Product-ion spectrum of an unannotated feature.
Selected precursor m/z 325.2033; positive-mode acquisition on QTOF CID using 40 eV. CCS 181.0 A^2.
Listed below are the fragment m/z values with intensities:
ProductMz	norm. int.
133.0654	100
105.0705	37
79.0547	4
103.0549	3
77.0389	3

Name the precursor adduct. [M+H]+
Formula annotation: C19H24N4O
Output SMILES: n1[nH]c(C2CC2)nc1C1CCN(C(=O)c2ccc(C)cc2C)CC1
Proper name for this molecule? 4-(5-cyclopropyl-1H-1,2,4-triazol-3-yl)-1-(2,4-dimethylbenzoyl)piperidine
